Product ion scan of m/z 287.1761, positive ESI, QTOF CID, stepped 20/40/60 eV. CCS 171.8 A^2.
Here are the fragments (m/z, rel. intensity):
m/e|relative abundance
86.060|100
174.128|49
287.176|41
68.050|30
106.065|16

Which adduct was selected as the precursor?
[M+H]+
Best-fit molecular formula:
C17H22N2O2
Name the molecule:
5-({1',2'-dihydrospiro[cyclopentane-1,3'-indol]-1'-yl}carbonyl)pyrrolidin-3-ol
Structure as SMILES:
C(=O)(C1CC(O)CN1)N1CC2(CCCC2)c2ccccc21
